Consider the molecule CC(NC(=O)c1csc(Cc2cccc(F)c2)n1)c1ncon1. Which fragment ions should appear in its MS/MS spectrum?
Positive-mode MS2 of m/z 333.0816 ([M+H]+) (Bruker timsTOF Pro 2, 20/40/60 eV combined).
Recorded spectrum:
109.0452:21[C7H6F+] 152.0096:50 219.0392:7[C11H8FN2S+] 220.0232:100[C11H7FNOS+] 222.0204:6[C8H6N4O2S+] 263.0652:23[C13H12FN2OS+] 333.0815:17[C15H14FN4O2S+]
